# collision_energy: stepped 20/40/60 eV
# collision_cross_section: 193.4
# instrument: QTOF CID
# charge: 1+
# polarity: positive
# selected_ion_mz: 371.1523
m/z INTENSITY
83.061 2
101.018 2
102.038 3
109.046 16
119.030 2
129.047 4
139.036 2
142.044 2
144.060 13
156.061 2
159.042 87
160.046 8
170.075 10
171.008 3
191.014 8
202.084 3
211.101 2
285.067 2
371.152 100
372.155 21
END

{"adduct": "[M+H]+", "neutral_mass": "370.1439", "precursor_ion": "C17H22F3N4S+", "formula": "C17H21F3N4S", "rdbe": "8", "groups": "tertiary amine; aniline nitrogen; benzene ring; piperazine; trifluoromethyl", "smiles": "CC(C)c1nsc(N2CCN(Cc3ccc(C(F)(F)F)cc3)CC2)n1"}
